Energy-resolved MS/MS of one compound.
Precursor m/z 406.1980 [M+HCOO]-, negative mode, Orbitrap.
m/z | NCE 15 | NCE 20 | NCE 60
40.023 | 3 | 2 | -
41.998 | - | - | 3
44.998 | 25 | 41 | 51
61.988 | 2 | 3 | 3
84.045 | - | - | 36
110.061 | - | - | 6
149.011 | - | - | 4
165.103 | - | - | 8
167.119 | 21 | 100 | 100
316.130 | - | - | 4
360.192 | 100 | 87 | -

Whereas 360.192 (C19H26N3O4-) is the most intense fragment under gentle conditions, 167.119 (C9H15N2O-) prevails under harsh ones.
1. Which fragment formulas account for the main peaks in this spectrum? 360.192 C19H26N3O4-, 167.119 C9H15N2O-, 84.045 C4H6NO-
2. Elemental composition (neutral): C19H27N3O4
3. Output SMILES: CCOc1cc(NC(=O)N2CCC(NC(=O)C3CC3)CC2)ccc1OC
